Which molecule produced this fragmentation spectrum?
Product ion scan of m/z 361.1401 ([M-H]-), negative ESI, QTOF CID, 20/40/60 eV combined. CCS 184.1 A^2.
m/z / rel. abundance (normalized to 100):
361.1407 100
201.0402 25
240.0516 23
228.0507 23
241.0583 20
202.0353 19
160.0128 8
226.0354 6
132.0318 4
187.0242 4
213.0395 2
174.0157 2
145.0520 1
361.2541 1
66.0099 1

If [M-H]- is correct, the neutral compound is 361.1401 + 1.0073 = 362.1474 Da.
A 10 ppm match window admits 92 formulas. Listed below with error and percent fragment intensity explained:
C12H23FN8S2 +0.7 ppm, 100%
C18H22N2O6 -1.1 ppm, 100%
C17H17F3N6 +1.9 ppm, 100%
C14H19ClN10 -2.5 ppm, 100%
In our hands C17H17F3N6 and C18H22N2O6 covered the product ions equally; we went with C17H17F3N6 (+1.9 ppm, RDBE 11).
MS2 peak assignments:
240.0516 C9H5F3N5-, loss of C8H11N
228.0507 C8H5F3N5-, loss of C9H11N
226.0354 C8H3F3N5-, loss of C9H13N
202.0353 C6H3F3N5-, loss of C11H13N
201.0402 C7H4F3N4-, loss of C10H12N2
187.0242 C6H2F3N4-, loss of C11H14N2
132.0318 C5H2N5-, loss of C12H14F3N
Parts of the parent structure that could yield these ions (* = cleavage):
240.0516 *CCC(*)Nc1cc(C(F)(F)F)nc2ncnn12
228.0507 *CC(*)Nc1cc(C(F)(F)F)nc2ncnn12
226.0354 *CC(*)Nc1cc(C(F)(F)F)nc2ncnn12
202.0353 *Nc1cc(C(F)(F)F)nc2ncnn12
The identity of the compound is CN1CCC(Nc2cc(C(F)(F)F)nc3ncnn23)C1c1ccccc1, formula C17H17F3N6.
